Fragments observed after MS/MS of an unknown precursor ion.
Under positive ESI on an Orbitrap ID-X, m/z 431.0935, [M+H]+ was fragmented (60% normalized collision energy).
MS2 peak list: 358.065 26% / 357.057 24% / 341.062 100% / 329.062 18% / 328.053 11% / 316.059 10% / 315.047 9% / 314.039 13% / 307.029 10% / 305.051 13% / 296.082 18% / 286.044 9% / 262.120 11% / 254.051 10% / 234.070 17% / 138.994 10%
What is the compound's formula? C20H19ClN4O3S
Proposed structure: COC(=O)CC1N=C(c2ccc(Cl)cc2)c2c(sc(CO)c2C)-n2c(C)nnc21
